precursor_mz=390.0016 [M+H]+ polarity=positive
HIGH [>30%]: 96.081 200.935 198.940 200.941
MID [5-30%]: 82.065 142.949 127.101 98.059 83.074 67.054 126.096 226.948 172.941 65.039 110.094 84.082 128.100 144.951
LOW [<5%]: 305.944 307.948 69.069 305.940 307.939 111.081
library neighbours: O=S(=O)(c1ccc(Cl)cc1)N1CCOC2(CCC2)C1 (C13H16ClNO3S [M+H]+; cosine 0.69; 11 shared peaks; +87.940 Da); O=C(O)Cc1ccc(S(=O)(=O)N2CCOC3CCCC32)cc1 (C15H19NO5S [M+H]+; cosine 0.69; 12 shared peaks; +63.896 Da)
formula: C14H16BrNO5S
smiles: O=C(O)c1cc(Br)cc(S(=O)(=O)N2CCOC3(CCC3)C2)c1
name: 3-bromo-5-{5-oxa-8-azaspiro[3.5]nonane-8-sulfonyl}benzoic acid
instrument: Bruker timsTOF Pro 2
collision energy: 40 eV
ccs: 176.9
